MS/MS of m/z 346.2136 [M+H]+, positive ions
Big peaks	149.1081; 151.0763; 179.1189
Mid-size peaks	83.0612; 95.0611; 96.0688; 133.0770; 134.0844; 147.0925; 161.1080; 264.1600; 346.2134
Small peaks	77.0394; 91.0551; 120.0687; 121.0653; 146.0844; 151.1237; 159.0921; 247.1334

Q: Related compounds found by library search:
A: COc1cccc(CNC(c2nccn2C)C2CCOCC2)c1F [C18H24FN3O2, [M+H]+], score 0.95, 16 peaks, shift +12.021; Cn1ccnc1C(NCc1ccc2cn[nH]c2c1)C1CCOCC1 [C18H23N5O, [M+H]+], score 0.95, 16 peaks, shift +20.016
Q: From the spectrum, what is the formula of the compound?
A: C19H27N3O3
Q: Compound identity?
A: [(3,5-dimethoxyphenyl)methyl][(1-methyl-1H-imidazol-2-yl)(oxan-4-yl)methyl]amine
Q: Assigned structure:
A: C1COCCC1C(NCc1cc(OC)cc(OC)c1)c1nccn1C
Q: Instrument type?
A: Bruker timsTOF Pro 2
Q: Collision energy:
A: 20/40/60 eV combined
Q: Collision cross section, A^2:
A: 180.2
